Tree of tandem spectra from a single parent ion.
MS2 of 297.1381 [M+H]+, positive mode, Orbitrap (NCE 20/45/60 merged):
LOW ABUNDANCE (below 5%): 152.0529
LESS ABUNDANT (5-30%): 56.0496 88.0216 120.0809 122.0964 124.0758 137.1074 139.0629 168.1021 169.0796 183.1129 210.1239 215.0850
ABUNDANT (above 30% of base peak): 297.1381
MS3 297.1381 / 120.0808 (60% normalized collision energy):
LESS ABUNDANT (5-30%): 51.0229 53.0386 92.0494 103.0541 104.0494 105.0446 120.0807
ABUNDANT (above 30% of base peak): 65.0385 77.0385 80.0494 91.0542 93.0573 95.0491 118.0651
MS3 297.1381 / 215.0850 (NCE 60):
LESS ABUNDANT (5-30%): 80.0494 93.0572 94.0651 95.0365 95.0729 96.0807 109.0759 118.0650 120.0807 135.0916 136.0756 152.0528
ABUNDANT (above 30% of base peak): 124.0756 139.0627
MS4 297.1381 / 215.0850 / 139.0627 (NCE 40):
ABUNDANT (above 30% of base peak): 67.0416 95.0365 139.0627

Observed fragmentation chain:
C13H21N4O2S+, minus C5H11N3O2S gives C8H10N+
FORMULA	C13H20N4O2S
SMILES	CCc1nsc(N2CCC3(CC2)CC(O)CNC3=O)n1
